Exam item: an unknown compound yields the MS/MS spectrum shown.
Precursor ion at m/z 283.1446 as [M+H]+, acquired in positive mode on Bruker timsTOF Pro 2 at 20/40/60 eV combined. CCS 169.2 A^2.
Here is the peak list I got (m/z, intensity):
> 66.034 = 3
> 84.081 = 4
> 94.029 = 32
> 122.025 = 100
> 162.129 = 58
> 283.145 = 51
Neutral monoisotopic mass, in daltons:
282.1368
m/z 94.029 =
C5H4NO+
Anything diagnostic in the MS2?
84.081 = tetrahydropyridinium (piperidine type)
What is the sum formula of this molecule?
C17H18N2O2
How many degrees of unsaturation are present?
10
SMILES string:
O=C(c1cccnc1O)N1CCC(c2ccccc2)CC1
